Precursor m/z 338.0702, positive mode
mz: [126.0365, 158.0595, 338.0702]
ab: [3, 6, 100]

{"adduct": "[M+H]+", "neutral_mass": "337.0633", "formula": "C16H11N5O2S", "smiles": "Cc1cc(-c2nn3c(-c4oc5ccccc5c4C)nnc3s2)no1", "instrument": "Orbitrap ID-X", "collision_energy": "20% (normalized)"}
